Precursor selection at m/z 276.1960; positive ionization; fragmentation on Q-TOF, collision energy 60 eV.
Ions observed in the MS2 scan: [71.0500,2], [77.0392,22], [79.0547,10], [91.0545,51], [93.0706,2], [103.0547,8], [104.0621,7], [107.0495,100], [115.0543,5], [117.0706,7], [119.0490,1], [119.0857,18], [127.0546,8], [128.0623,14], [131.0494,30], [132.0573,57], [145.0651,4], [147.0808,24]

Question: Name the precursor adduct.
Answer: [M+H]+
Question: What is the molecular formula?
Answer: C17H25NO2
Question: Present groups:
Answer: phenol, secondary amine, benzene ring
Question: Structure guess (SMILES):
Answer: C1CCOC1C(CC)NC1CCCc2ccc(O)cc21
